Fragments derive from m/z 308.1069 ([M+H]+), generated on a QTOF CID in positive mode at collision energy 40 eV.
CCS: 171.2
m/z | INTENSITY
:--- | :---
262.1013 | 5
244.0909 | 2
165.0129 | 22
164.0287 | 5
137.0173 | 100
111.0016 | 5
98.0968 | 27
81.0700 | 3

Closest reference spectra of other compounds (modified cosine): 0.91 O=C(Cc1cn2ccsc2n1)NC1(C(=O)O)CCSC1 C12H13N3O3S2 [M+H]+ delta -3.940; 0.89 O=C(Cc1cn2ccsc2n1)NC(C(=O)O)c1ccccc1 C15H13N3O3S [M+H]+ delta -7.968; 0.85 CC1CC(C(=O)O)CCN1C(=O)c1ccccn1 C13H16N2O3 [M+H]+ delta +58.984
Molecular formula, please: C14H17N3O3S
SMILES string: n1c(CC(=O)NC2(C(=O)O)CCCCC2)cn2ccsc12
Record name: 1-(2-{imidazo[2,1-b][1,3]thiazol-6-yl}acetamido)cyclohexane-1-carboxylic acid
